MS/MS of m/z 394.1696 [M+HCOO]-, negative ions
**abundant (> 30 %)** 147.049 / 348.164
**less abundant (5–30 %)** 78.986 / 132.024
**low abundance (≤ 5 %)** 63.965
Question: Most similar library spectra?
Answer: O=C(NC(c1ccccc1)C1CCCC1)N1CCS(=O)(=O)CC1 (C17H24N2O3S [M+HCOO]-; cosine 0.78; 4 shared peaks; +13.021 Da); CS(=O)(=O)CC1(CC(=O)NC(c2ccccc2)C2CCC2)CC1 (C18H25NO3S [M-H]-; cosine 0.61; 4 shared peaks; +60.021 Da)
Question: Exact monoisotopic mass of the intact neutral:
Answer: 349.1712
Question: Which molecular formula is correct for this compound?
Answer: C19H27NO3S
Question: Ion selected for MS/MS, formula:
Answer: C20H28NO5S-
Question: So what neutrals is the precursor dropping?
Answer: CH2O2 (formic acid from the adduct) to 348.164
Question: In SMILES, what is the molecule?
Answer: CS(=O)(=O)CC1(CC(=O)NCC2(Cc3ccccc3)CCC2)CC1
Question: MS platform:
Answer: Bruker timsTOF Pro 2
Question: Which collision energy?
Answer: 20/40/60 eV combined
Question: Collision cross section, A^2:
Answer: 195.2
